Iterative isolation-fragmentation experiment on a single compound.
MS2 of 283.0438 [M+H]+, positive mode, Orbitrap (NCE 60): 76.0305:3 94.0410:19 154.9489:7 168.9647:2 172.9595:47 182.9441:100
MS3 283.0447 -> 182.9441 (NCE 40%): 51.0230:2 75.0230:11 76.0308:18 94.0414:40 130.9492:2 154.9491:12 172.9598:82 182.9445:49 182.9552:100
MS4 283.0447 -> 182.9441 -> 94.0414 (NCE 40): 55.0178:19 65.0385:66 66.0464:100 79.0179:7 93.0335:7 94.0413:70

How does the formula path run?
C12H16BrN2O+ -(C5H12N2)-> C7H4BrO+
Deduce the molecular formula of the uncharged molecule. C12H15BrN2O. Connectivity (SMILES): NCC1CCN(C(=O)c2ccc(Br)cc2)C1.
